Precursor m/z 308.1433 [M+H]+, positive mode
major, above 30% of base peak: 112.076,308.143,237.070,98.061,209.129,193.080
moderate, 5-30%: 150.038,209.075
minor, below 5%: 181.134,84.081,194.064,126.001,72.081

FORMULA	C15H21N3O2S
NEUTRAL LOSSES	C4H9N (pyrrolidine) to 237.070
RDBE	7
SMILES	O=C(Nc1ccsc1)C1CCN(C(=O)N2CCCC2)CC1
INSTRUMENT	Bruker timsTOF Pro 2
COLLISION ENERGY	20 eV
CCS	174.2
